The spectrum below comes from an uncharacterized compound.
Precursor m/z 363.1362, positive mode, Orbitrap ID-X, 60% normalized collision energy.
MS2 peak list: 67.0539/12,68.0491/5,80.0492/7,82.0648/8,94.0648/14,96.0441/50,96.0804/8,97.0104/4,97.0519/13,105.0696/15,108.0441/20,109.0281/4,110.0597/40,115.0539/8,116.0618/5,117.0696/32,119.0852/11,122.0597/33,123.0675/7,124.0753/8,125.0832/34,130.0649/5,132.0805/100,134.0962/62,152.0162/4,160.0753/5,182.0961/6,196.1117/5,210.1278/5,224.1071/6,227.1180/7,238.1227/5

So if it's [M+H]+, the molecule itself is 363.1362 - 1.0073 = 362.1289 Da.
Of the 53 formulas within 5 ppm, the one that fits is C18H22N2O4S (-3.1 ppm, RDBE 9).
Peak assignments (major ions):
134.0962 C9H12N+, loss of C9H11NO4S
132.0805 C9H10N+, loss of C9H13NO4S
125.0832 C7H11NO+, loss of C11H12NO3S
122.0597 C7H8NO+, loss of C11H15NO3S
117.0696 C9H9+, loss of C9H14N2O4S
110.0597 C6H8NO+, loss of C12H15NO3S
108.0441 C6H6NO+, loss of C12H17NO3S
105.0696 C8H9+, loss of C10H14N2O4S
96.0441 C5H6NO+, loss of C13H17NO3S
Fragment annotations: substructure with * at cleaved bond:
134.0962 *N1CCc2ccccc2C1
132.0805 *N1CCc2ccccc2C1
117.0696 *CCc1ccccc1C*
96.0441 *C1(*)CN(C(C)=O)C1
Compound: CC(=O)N1CC2(C1)C(C(=O)N1CCc3ccccc3C1)CCS2(=O)=O; Formula: C18H22N2O4S
A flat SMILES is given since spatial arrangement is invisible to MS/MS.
